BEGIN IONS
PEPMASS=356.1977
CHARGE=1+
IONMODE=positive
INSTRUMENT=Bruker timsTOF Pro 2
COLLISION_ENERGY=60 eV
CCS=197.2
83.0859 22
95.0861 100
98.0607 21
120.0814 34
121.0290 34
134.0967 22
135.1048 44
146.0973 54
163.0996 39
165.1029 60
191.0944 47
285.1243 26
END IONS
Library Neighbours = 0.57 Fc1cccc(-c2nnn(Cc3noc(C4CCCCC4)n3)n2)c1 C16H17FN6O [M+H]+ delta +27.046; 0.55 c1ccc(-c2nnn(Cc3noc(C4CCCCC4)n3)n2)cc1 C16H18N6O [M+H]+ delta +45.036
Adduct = [M+H]+
Neutral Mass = 355.1896
Candidate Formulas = C15H28F3N3OS (-0.3 ppm), C20H25N3O3 (+2.3 ppm), C14H26N7O2P (+5.2 ppm), C14H30ClN3O5 (+8.5 ppm); 43 CHNOPSFCl formulas within 10 ppm
Formula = C20H25N3O3
Smiles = O=C(c1ccc(OCc2noc(C3CCCCC3)n2)cc1)N1CCCC1
